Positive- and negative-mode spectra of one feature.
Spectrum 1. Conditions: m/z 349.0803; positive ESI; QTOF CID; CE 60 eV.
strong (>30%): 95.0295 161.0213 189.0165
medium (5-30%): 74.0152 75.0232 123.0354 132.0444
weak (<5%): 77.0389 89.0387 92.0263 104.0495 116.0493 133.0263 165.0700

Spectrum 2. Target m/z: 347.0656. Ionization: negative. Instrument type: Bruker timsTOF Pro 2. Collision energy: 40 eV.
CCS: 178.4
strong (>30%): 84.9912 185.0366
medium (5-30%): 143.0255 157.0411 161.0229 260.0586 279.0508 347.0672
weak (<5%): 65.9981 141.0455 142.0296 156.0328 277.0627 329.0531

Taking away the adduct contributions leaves 348.0730 from 349.0803 as [M+H]+, 348.0729 from 347.0656 as [M-H]-.
{"formula": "C17H11F3N2O3", "fragments": "from the [M-H]- precursor, 279.0508 C14H8F3NO2-, 260.0586 C16H8N2O2-, 161.0229 C7H4F3O-, 157.0411 C9H5N2O-, 84.9912 CF3O-", "smiles": "O=C(Nc1cccc(-c2cnco2)c1)c1ccc(OC(F)(F)F)cc1"}
